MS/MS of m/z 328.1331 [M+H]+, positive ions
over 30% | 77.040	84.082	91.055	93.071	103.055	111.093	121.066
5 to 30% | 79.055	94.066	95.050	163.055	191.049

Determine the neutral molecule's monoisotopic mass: 327.1253
Formula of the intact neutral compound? C14H21N3O4S
Structure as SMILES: O=S(=O)(NC1CCCCNC1=O)N1CCCC1c1ccco1
Which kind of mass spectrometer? Bruker timsTOF Pro 2
Which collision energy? 60 eV
CCS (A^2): 166.7
